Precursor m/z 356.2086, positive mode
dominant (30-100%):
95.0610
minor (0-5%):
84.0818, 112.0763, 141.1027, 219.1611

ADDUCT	[M+H]+
FORMULA	C19H25N5O2
GROUPS	amide, urea, benzene ring, piperidine, pyrazole
SMILES	CN(Cc1cnn(C)c1)C(=O)C1CCCN(C(=O)Nc2ccccc2)C1
INSTRUMENT	Bruker timsTOF Pro 2
COLLISION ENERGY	40 eV
CCS	189.0
